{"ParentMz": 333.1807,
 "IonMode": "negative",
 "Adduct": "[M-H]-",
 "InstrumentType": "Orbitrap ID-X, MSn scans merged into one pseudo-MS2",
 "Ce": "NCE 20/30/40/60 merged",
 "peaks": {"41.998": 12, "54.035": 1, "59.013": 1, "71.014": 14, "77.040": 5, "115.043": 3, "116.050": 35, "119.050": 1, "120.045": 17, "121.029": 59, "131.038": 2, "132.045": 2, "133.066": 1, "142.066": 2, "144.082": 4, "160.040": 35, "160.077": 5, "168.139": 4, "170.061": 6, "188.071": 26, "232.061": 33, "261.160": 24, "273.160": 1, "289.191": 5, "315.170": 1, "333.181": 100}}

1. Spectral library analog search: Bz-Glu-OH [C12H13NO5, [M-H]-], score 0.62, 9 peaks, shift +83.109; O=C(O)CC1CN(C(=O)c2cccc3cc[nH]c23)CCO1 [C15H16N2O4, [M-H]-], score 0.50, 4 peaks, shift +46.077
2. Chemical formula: C18H26N2O4
3. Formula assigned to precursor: C18H25N2O4-
4. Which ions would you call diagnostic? 41.998 = cyanate
5. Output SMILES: CCCN(CCC)C(=O)C(CCC(=O)O)NC(=O)c1ccccc1
6. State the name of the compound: proglumide
